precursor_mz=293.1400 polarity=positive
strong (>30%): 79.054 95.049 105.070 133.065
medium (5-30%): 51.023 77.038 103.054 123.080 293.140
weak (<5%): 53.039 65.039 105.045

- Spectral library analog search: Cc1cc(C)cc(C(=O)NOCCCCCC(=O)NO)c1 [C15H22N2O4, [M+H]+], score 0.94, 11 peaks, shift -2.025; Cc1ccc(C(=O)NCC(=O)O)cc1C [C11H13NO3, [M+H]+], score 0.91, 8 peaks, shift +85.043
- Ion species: [M+H]+
- Candidate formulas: C9H18ClFN8 (+0.1 ppm), C11H21ClF4N2 (-0.7 ppm), C17H16N4O (+1.1 ppm), C9H20N6O3S (+3.3 ppm), C15H21N2O2P (-4.6 ppm); 11 CHNOPSFCl formulas within 5 ppm
- From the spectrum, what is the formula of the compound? C17H16N4O
- Major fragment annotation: 133.065 C9H9O+, 105.070 C8H9+, 103.054 C8H7+, 79.054 C6H7+, 77.038 C6H5+
- Contained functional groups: amide; benzene ring
- Translate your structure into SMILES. N(C(=O)c1cc(C)cc(C)c1)c1ccccc1-c1ncn[nH]1
- Instrument: Orbitrap ID-X, MSn scans merged into one pseudo-MS2
- Which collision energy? stepped or merged NCE 15/20/40/60
